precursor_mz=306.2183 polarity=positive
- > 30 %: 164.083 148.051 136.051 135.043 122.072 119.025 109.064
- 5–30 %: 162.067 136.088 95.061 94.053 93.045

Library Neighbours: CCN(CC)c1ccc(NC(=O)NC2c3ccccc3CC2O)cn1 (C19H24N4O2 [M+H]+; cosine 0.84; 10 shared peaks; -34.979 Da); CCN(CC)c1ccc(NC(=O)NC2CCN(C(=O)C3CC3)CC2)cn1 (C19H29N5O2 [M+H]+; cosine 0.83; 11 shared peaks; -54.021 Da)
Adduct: [M+H]+
Formula: C17H27N3O2
Fragments: 164.083 C8H10N3O+, 162.067 C8H8N3O+, 136.088 C7H10N3+, 119.025 C6H3N2O+, 109.064 C7H9O+
Smiles: C(C)N(CC)c1ccc(NC(=O)C2CCOC2C(C)C)cn1
Instrument: Bruker timsTOF Pro 2
Collision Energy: 60 eV
Ccs: 183.2
